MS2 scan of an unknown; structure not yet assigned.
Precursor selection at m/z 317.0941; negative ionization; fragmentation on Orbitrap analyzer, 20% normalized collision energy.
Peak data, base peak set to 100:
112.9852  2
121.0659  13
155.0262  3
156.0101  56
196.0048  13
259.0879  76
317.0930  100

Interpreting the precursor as [M-H]- gives M = 317.0941 + 1.0073, i.e. 318.1014 Da.
36 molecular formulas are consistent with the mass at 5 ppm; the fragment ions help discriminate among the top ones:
C12H20ClN4O2P +0.4 ppm, 99%
C16H15FN2O4 -0.7 ppm, 99%
C11H16ClFN6O2 +2.0 ppm, 99%
C10H16FN6O3P +2.6 ppm, 99%
C9H12F2N8O3 +4.2 ppm, 91%
Candidate C16H15FN2O4 preferred (-0.7 ppm, RDBE 10); candidates such as C12H20ClN4O2P achieve the same coverage only with more heteroatom kinds.
Formulas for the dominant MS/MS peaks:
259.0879 C14H12FN2O2-, loss of C2H2O2
196.0048 C8H3FNO4-, loss of C8H11N
121.0659 C8H9O-, loss of C8H5FN2O3
Annotation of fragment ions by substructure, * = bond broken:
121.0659 *Oc1ccc(CC)cc1
The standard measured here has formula C16H15FN2O4 and structure CCc1ccc(OCC(=O)Nc2ccc(F)c([N+](=O)[O-])c2)cc1.
